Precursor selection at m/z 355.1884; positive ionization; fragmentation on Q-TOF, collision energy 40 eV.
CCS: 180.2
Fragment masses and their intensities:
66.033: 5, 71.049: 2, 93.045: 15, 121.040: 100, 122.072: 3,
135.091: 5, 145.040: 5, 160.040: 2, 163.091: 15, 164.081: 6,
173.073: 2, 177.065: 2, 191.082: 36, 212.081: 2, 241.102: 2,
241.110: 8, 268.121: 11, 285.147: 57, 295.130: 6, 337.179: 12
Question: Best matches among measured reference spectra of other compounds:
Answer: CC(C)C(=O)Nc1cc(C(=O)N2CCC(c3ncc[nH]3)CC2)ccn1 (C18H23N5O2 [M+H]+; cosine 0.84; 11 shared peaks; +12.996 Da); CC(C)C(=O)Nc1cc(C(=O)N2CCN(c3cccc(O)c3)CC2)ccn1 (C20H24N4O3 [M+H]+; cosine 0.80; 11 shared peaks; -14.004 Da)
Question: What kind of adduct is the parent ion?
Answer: [M+H]+
Question: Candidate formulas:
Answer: C18H22N6O2 (+2.0 ppm), C15H32ClN2O3P (-7.9 ppm), C19H27FO5 (-8.8 ppm); 51 CHNOPSFCl formulas within 10 ppm
Question: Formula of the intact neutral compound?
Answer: C18H22N6O2
Question: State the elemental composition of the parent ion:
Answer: C18H23N6O2+
Question: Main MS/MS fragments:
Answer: 191.082 C10H11N2O2+, 121.040 C6H5N2O+, 93.045 C5H5N2+
Question: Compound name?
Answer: 2-methyl-N-{4-[4-(pyrazin-2-yl)piperazine-1-carbonyl]pyridin-2-yl}propanamide
Question: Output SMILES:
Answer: CC(C)C(=O)Nc1cc(C(=O)N2CCN(c3cnccn3)CC2)ccn1
